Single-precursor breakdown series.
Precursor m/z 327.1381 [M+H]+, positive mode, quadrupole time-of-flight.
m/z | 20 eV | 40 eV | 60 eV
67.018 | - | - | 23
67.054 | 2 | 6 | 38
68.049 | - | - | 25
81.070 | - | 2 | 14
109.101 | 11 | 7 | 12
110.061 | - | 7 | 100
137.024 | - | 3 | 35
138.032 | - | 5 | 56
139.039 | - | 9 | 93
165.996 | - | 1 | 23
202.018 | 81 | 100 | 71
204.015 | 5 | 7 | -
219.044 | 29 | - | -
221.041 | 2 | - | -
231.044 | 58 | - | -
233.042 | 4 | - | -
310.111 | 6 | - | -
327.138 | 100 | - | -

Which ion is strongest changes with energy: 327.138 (C15H23N2O4S+) at the low end, 110.061 (C6H8NO+) at the high end.
Elemental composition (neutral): C15H22N2O4S
Proposed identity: N-[2-(cyclohex-1-en-1-yl)ethyl]-2,5-dimethyl-4-sulfamoylfuran-3-carboxamide
Suggested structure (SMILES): Cc1oc(C)c(S(N)(=O)=O)c1C(=O)NCCC1=CCCCC1
